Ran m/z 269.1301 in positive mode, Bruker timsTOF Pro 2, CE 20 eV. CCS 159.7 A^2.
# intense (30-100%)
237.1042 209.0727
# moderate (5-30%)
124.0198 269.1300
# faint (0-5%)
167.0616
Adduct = [M+H]+
Formula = C13H17FN2O3
Smiles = COCCC1COCCN1C(=O)c1cncc(F)c1
